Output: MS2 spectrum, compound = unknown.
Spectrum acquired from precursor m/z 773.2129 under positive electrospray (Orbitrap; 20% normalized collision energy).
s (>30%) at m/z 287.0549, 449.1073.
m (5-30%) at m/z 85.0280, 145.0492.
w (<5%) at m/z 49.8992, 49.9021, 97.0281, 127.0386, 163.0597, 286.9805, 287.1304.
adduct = [M+H]+
formula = C33H40O21
groups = phenol; alcohol; glycoside; benzene ring
name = Kaempferol 3-sophoroside-7-glucoside
smiles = O=c1c(OC2OC(CO)C(O)C(O)C2OC2OC(CO)C(O)C(O)C2O)c(-c2ccc(O)cc2)oc2cc(OC3OC(CO)C(O)C(O)C3O)cc(O)c12
